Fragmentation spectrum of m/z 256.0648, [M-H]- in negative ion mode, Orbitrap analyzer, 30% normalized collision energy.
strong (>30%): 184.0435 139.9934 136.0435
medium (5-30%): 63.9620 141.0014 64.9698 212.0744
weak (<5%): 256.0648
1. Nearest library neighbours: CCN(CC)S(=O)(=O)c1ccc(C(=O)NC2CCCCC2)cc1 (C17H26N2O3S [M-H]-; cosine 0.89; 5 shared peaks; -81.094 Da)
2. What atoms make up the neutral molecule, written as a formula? C11H15NO4S
3. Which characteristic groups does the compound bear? carboxylic acid; sulfonamide; benzene ring
4. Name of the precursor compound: Etebenecid
5. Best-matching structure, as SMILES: CCN(CC)S(=O)(=O)c1ccc(C(=O)O)cc1
